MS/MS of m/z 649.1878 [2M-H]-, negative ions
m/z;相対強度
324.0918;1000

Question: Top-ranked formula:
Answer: C15H19NO5S
Question: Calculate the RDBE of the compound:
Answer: 7
Question: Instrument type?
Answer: Bruker timsTOF Pro 2
Question: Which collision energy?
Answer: 20 eV
Question: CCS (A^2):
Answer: 234.7
